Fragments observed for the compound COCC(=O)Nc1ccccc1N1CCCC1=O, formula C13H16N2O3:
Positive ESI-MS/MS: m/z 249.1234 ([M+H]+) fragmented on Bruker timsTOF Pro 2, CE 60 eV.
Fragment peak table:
strong (>30%): 119.061
medium (5-30%): 131.061 92.050 145.076 132.070 133.076 77.039 159.092 130.065 106.065
weak (<5%): 104.050 156.068
